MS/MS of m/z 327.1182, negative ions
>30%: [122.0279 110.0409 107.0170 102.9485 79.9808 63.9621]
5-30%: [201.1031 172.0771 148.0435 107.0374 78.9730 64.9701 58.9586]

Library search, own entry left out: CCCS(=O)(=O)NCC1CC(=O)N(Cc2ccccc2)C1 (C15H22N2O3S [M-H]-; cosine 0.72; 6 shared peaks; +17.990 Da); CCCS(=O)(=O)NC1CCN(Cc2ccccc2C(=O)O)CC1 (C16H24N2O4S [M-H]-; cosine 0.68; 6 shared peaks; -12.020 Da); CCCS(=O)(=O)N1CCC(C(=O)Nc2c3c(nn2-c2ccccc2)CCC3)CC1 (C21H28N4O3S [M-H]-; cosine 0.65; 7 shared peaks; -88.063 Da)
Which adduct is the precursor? [M-H]-
Possible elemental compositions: C14H23ClF2O4 (+0.6 ppm), C15H21FN2O3S (-0.7 ppm), C18H17F5 (+1.3 ppm), C15H19ClF2N4 (-3.5 ppm); 31 CHNOPSFCl formulas within 5 ppm
Anyone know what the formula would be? C15H21FN2O3S
What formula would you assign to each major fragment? 122.0279 C3H8NO2S-; 79.9808 H2NO2S-; 63.9621 O2S-
Which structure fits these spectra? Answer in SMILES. CCCS(=O)(=O)N1CCC(C(=O)Nc2ccccc2F)CC1
Instrument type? Orbitrap ID-X
Energy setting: NCE 60%
